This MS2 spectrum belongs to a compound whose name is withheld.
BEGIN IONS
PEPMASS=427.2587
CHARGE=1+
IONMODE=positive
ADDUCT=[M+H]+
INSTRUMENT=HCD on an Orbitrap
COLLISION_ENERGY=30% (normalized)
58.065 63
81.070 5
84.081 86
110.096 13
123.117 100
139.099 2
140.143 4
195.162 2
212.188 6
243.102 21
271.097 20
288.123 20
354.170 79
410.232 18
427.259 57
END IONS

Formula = C25H34N2O4
Smiles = Cc1cc(OC(C)C(=O)NC2CC(C)(C)NC(C)(C)C2)c2c3c(c(=O)oc2c1)CCC3
